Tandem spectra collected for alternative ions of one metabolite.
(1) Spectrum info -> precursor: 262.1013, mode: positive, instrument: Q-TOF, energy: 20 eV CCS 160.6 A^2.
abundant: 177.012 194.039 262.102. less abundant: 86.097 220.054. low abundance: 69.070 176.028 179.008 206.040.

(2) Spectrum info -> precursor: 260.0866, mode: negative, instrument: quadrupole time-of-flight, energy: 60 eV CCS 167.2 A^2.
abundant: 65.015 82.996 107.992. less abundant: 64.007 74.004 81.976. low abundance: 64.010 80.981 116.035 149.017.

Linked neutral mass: 261.0940 from 262.1013 as [M+H]+, 261.0939 from 260.0866 as [M-H]-
{"formula": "C13H15N3OS", "fragments": "from the [M-H]- precursor, 82.996 C4H3S-; 80.981 C4HS-; 65.015 C3HN2-; 64.007 C3N2-", "smiles": "CC(NC(=O)c1cc(-c2cccs2)n[nH]1)C1CC1", "name": "N-(1-cyclopropylethyl)-3-(thiophen-2-yl)-1H-pyrazole-5-carboxamide"}
